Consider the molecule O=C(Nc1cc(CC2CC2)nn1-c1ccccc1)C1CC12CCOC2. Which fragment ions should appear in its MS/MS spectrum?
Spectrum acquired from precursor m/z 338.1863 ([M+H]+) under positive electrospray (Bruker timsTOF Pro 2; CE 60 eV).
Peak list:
strong (>30%): 106.066 132.070 172.088 173.096
medium (5-30%): 118.066 131.062 133.077 160.088
